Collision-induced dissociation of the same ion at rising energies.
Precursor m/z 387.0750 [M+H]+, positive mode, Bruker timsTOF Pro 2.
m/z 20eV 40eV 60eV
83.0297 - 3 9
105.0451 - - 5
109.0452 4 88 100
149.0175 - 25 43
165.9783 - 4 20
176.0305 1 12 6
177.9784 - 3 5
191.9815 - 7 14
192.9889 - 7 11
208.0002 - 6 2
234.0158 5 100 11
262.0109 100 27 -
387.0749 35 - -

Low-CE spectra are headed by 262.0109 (C11H8N3OS2+); high-CE spectra are headed by 109.0452 (C7H6F+).
fragments	262.0109 C11H8N3OS2+; 234.0158 C10H8N3S2+; 109.0452 C7H6F+
formula	C18H15FN4OS2
smiles	c12ccccc1n1c(SC(C)C(=O)NCc3ccc(F)cc3)nnc1s2
